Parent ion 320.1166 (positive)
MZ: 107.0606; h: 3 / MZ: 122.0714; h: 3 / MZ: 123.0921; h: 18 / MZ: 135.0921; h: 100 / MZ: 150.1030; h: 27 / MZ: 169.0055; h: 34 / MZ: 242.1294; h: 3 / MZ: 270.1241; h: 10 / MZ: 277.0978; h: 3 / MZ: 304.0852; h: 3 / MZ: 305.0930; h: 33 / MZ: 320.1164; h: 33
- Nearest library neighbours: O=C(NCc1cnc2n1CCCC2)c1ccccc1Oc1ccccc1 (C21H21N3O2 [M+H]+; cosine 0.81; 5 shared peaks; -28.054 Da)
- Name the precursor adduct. [M+H]+
- Which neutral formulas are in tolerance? C9H18ClN9S (-0.4 ppm), C16H18ClN3O2 (+1.8 ppm), C12H11F2N9 (-3.8 ppm); 54 CHNOPSFCl formulas within 10 ppm
- Molecular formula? C16H18ClN3O2
- Which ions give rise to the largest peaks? 305.0930 C15H16ClN3O2+, 169.0055 C8H6ClO2+, 150.1030 C8H12N3+, 135.0921 C8H11N2+, 123.0921 C7H11N2+
- So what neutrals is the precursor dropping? CH3 (a methyl radical) to 305.0930
- Canonical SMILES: COc1ccc(C(=O)NCc2cnc3n2CCCC3)cc1Cl
- MS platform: Bruker timsTOF Pro 2
- CE: 40 eV
- CCS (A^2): 182.0
